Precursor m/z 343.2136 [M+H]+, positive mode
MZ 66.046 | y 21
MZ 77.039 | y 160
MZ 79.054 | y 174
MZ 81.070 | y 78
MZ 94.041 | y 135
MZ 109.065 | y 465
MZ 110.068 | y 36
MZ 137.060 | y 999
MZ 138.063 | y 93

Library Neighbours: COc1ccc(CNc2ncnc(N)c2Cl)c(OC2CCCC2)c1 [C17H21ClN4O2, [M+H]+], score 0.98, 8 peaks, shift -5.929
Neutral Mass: 342.2056
Formula: C19H26N4O2
Precursor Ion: C19H27N4O2+
Groups: methoxy; benzene ring; pyrimidine
Smiles: COc1ccc(CNc2ccnc(N(C)C)n2)c(OC2CCCC2)c1
Instrument: Bruker timsTOF Pro 2
Collision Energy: 60 eV
Ccs: 189.3
